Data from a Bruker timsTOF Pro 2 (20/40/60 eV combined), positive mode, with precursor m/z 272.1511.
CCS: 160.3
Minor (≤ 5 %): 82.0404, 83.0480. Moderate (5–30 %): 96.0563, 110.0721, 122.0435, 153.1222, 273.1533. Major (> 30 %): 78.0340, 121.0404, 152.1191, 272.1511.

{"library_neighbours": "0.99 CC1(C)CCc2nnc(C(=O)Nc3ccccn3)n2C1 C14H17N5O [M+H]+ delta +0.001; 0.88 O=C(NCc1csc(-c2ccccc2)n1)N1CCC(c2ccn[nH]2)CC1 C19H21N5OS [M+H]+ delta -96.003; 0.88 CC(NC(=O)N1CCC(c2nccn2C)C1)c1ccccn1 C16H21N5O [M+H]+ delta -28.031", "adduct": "[M+H]+", "formula": "C14H17N5O", "smiles": "O=C(Nc1ccccn1)c1nnc2n1CCCCCC2"}
